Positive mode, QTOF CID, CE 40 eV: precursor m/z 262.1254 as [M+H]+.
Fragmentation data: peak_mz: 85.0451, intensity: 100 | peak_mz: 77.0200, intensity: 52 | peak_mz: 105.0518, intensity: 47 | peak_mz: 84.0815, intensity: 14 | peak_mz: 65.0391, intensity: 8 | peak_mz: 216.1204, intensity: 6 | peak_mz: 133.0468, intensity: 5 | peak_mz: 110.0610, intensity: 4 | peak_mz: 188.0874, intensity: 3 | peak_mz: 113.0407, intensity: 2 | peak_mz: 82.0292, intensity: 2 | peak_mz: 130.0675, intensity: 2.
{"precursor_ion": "C12H18F2NO3+", "formula": "C12H17F2NO3", "name": "1-[1-(difluoromethyl)cyclobutanecarbonyl]piperidine-3-carboxylic acid", "smiles": "O=C(O)C1CCCN(C(=O)C2(C(F)F)CCC2)C1"}
